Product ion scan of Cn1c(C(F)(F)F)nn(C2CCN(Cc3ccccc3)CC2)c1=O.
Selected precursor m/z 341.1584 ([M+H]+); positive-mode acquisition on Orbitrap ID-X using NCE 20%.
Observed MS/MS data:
+++, over 30%: 341.1580 | ++, 5 to 30%: 91.0537, 176.0702
